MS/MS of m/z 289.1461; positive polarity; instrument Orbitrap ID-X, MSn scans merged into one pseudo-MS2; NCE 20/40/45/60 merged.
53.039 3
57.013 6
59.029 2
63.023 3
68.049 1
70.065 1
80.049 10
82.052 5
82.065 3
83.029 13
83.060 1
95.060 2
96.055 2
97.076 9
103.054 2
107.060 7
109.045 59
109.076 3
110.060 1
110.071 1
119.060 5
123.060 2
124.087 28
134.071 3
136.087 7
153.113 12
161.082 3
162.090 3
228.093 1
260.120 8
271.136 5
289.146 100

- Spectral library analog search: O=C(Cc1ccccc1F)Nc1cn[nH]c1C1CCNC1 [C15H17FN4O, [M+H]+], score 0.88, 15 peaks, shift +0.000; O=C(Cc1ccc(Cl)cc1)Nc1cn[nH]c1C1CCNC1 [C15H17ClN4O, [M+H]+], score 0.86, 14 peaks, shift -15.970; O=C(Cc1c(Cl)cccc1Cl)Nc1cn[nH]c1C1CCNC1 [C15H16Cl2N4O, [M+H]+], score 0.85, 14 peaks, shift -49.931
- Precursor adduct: [M+H]+
- Calc. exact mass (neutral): 288.1386
- Formula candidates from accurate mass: C15H17FN4O (+0.6 ppm), C17H21ClN2 (-1.7 ppm), C14H24O4S (-2.5 ppm), C12H18F2N4O2 (-3.3 ppm), C18H16N4 (+4.6 ppm); 9 CHNOPSFCl formulas within 5 ppm
- Neutral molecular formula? C15H17FN4O
- Which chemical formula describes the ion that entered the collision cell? C15H18FN4O+
- Which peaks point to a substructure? 109.045 = fluorobenzyl
- Compound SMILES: O=C(Cc1cccc(F)c1)Nc1cn[nH]c1C1CCNC1
